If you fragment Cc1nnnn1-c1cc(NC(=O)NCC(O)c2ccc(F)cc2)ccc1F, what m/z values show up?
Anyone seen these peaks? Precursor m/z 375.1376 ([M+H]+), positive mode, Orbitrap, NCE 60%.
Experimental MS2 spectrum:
strong (>30%): 91.0539 [C7H7+] 98.0397 118.0648 [C8H8N+] 125.0506 [C6H6FN2+] 146.0709 164.0616 166.0773 177.0457 [C9H6FN2O+]
medium (5-30%): 105.0444 121.0445 [C8H6F+] 138.0710 [C8H9FN+] 151.0537
